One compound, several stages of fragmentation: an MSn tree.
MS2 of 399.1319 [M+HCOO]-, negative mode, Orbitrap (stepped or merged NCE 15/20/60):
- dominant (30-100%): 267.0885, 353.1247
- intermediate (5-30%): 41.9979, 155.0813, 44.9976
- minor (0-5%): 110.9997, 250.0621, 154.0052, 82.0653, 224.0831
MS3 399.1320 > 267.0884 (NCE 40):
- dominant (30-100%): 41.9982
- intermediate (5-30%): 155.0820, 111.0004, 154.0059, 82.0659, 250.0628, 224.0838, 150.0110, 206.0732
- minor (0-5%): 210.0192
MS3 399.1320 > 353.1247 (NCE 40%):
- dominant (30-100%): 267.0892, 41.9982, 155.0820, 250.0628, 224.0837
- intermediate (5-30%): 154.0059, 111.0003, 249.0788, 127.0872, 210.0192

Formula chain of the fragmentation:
C18H24ClN2O6- -(CH2O2)-> C17H22ClN2O4-
Q: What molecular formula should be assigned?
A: C17H23ClN2O4
Q: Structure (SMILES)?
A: COC(=O)CCNC(=O)C(CC(C)C)NC(=O)c1ccc(Cl)cc1
